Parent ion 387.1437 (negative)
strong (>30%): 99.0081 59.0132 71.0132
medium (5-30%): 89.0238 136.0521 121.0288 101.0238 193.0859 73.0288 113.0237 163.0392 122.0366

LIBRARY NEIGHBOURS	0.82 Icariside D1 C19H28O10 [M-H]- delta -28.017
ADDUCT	[M-H]-
FORMULA	C21H24O7
DIAGNOSTIC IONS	59.0132 = acetate or sugar cross-ring ion
CLASS	Lignans, neolignans and related compounds / Furanoid lignans
NP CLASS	Shikimates and Phenylpropanoids; Lignans; Dibenzylbutyrolactone lignans
SMILES	COc1cc(CC2(O)C(=O)OCC2Cc2ccc(OC)c(OC)c2)ccc1O
NAME	Trachelogenin
REPORTED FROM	Ipomoea cairica, Trachelospermum axillare, Trachelospermum asiaticum, Saussurea salicifolia and 1 more
INSTRUMENT	Orbitrap ID-X
COLLISION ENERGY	NCE 60%
